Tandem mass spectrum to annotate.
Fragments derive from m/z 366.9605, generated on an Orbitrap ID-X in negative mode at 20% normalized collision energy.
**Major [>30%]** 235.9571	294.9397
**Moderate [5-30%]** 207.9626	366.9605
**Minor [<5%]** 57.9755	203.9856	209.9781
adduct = [M-H]-
formula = C14H9ClN2O4S2
smiles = O=C(O)CCn1c(O)c(C2=c3cc(Cl)ccc3=NC2=O)sc1=S
